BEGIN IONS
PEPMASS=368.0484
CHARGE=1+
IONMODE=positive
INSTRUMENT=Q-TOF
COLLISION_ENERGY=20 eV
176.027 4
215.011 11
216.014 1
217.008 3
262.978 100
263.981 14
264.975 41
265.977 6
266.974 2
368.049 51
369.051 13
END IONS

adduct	[M+Na]+
candidate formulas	C11H15F4N3OS2 (-0.3 ppm), C18H16ClNO2S (+0.4 ppm), C16H9F6NO (+1.0 ppm), C11H7N9O5 (+6.3 ppm); 105 CHNOPSFCl formulas within 10 ppm
formula	C18H16ClNO2S
smiles	Cc1ccc(CS(=O)Cc2coc(-c3ccccc3Cl)n2)cc1
